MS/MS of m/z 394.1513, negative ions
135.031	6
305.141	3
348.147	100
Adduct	[M+HCOO]-
Candidate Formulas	C16H23ClF3N3 (-0.5 ppm), C16H25F2NO3S (+2.2 ppm), C19H19N5O2 (-2.2 ppm), C12H24FN7S2 (+3.5 ppm); 27 CHNOPSFCl formulas within 5 ppm
Formula	C19H19N5O2
Fragments	348.147 C19H18N5O2-; 305.141 C18H17N4O-
Rdbe	13
Smiles	Cc1cc(C)cc(-c2cc(NC(=O)c3ccc(NC(N)=O)cc3)n[nH]2)c1
Instrument	Orbitrap ID-X
Collision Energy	NCE 20%
